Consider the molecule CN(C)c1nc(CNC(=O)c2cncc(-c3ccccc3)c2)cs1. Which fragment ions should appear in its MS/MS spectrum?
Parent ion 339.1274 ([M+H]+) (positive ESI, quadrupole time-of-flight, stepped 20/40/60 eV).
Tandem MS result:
141.049:100 339.128:54 97.077:11 154.066:10 127.056:8 182.061:3 114.038:2
CCS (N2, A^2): 187.9
